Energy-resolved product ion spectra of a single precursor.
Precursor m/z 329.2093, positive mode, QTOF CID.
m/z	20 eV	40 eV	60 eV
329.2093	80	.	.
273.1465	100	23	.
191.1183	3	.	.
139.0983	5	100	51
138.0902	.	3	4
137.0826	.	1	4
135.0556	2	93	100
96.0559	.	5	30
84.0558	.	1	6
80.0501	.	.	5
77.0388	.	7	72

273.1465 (C13H17N6O+) rules the low-energy spectrum, and 135.0556 (C7H7N2O+) rules the high-energy one.
1. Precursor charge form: [M+H]+
2. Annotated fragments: 273.1465 C13H17N6O+, 139.0983 C6H11N4+, 135.0556 C7H7N2O+, 96.0559 C4H6N3+
3. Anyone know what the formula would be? C17H24N6O
4. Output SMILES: Cc1nnc2n1CCN(C(=O)c1cc(C3CC3)nn1C(C)(C)C)C2
